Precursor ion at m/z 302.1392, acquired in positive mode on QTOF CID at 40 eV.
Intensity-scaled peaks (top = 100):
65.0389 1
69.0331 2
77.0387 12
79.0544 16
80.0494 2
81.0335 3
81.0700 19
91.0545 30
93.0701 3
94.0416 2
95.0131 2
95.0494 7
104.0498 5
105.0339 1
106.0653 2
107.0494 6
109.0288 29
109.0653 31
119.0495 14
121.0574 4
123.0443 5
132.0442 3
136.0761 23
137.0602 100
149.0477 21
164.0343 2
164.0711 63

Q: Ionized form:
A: [M+H]+
Q: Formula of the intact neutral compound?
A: C17H19NO4
Q: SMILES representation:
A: COc1ccc2c(c1)N(C(=O)c1occc1C(C)C)CCO2
